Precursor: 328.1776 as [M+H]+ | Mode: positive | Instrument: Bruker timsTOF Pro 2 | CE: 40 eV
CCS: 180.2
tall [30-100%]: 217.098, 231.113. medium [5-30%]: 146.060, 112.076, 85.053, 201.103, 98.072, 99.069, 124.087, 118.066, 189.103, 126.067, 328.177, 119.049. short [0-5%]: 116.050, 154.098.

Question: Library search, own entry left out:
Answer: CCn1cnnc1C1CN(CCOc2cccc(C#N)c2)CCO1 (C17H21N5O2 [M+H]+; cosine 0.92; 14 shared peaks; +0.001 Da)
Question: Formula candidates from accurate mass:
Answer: C9H23ClFN9O (+1.6 ppm), C17H21N5O2 (+2.4 ppm), C15H26N3O3P (-2.6 ppm), C14H27F2NO3S (+7.2 ppm), C11H26ClN5O4 (+9.1 ppm); 31 CHNOPSFCl formulas within 10 ppm
Question: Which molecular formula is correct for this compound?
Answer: C17H21N5O2
Question: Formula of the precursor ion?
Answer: C17H22N5O2+
Question: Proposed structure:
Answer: CCn1cnnc1C1CN(CCOc2ccc(C#N)cc2)CCO1
